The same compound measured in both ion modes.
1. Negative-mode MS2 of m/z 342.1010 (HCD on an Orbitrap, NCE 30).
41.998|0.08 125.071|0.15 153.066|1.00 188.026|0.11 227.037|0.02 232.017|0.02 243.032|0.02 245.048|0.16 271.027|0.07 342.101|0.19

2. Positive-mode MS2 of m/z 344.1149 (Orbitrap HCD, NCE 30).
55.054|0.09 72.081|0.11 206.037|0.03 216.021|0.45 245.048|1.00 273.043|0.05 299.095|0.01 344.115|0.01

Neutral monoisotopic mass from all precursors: 343.1083 from 342.1010 as [M-H]-, 343.1076 from 344.1149 as [M+H]+.
{"formula": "C18H18ClN3O2", "fragments": "from the [M+H]+ precursor, 273.043 C14H10ClN2O2+; 245.048 C13H10ClN2O+; 216.021 C12H7ClNO+; 72.081 C4H10N+; 55.054 C4H7+", "smiles": "O=C(CNC(=O)c1cncc(-c2ccc(Cl)cc2)c1)NCC1CC1"}
